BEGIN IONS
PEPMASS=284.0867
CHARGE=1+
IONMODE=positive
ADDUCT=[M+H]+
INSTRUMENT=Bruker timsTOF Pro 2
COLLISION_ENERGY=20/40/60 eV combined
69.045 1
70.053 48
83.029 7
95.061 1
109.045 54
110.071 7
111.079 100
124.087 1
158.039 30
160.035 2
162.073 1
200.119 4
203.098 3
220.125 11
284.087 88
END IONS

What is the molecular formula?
C12H14FN3O2S
Connectivity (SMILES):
Cc1n[nH]c(C)c1NS(=O)(=O)Cc1ccc(F)cc1
What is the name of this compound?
N-(3,5-dimethyl-1H-pyrazol-4-yl)-1-(4-fluorophenyl)methanesulfonamide
